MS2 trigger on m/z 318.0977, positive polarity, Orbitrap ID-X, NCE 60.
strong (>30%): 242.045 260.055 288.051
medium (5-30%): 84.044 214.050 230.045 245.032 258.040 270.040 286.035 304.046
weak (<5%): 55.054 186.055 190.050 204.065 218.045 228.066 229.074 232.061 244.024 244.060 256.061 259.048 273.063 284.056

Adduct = [M+H]+
Fragments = 288.051 C14H10NO6+; 270.040 C14H8NO5+; 260.055 C13H10NO5+; 258.040 C13H8NO5+; 242.045 C13H8NO4+
Formula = C16H15NO6
Np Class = Alkaloids; Anthranilic acid alkaloids; Acridone alkaloids
Smiles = COc1c(O)ccc2c(=O)c3c(O)cc(O)c(OC)c3n(C)c12
Name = buxifoliadine-H
